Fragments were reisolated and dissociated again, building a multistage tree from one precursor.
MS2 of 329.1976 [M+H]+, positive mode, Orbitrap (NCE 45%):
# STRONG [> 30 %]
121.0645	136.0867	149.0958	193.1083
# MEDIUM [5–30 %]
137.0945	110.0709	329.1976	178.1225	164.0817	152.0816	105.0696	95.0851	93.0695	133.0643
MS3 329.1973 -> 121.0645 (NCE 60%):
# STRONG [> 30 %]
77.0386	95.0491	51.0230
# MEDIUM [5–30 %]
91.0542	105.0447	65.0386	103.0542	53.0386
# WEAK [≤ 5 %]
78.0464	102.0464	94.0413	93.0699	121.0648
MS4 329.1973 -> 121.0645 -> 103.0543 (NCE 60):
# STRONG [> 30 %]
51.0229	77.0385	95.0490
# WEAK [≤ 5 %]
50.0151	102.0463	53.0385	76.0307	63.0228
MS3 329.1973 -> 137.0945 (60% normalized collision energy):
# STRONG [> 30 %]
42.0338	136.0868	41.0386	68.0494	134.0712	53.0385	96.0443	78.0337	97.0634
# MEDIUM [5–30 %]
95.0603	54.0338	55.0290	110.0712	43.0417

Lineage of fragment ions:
C18H25N4O2+ -(C10H16N4O)-> C8H9O+ -(H2O)-> C8H7+
C18H25N4O2+ -(C11H14NO2)-> C7H11N3+
formula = C18H24N4O2
smiles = CCOc1ccccc1CCNC(=O)C1CCc2nc(C)nn2C1
